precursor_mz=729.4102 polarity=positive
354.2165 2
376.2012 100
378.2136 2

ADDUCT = [2M+Na]+
FORMULA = C21H27N3O2
PRECURSOR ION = C42H54N6NaO4+
NAME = N-methyl-N-{[(4-methylphenyl)carbamoyl]methyl}-2-{[2-(propan-2-yl)phenyl]amino}acetamide
SMILES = Cc1ccc(NC(=O)CN(C)C(=O)CNc2ccccc2C(C)C)cc1
INSTRUMENT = Bruker timsTOF Pro 2
COLLISION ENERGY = 20 eV
CCS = 260.0
